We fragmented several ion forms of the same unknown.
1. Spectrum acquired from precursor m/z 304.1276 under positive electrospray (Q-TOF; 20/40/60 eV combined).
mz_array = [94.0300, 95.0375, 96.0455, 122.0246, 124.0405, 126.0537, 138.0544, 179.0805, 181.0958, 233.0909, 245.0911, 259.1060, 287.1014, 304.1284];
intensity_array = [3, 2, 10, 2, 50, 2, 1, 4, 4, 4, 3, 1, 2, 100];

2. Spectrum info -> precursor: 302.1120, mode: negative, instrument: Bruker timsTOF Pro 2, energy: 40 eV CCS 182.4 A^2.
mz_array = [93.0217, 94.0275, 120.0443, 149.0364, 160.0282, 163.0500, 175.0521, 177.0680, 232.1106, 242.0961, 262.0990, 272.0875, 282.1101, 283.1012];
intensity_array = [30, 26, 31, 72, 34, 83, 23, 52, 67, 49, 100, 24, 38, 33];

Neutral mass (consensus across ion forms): 303.1203 from 304.1276 as [M+H]+; 303.1193 from 302.1120 as [M-H]-
Assigned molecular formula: C13H16F3N3O2. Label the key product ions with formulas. from the [M-H]- precursor, 262.0990 C13H13FN3O2-, 232.1106 C12H14N3O2-, 177.0680 C9H9N2O2-, 163.0500 C6H6F3N2-, 149.0364 C7H5N2O2-. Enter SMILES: O=C(c1cncc(O)c1)N1CCCN(CC(F)(F)F)CC1.
